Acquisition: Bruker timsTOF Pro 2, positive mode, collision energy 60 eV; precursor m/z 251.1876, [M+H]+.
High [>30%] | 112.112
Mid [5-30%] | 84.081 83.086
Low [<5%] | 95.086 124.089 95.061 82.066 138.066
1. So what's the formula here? C13H22N4O
2. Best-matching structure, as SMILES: C1(C)CCCCN1CC(=O)Nc1cc(C)nn1C
